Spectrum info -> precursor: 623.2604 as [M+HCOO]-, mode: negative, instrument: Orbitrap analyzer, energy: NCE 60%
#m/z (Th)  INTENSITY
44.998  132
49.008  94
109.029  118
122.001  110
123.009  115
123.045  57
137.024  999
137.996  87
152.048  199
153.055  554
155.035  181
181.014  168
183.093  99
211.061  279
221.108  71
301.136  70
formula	C32H38N2O8
fragments	211.061 C10H11O5-, 183.093 C12H11N2-, 155.035 C7H7O4-, 153.055 C8H9O3-, 152.048 C8H8O3-, 109.029 C6H5O2-, 49.008 C4H-, 44.998 CHO2-
smiles	C1C2CC(OC(=O)c3cc(OC)c(OC)c(OC)c3)C(OC)C(C(=O)OC)C2CC2c3[nH]c4ccccc4c3CCN12
name	Deserpidine
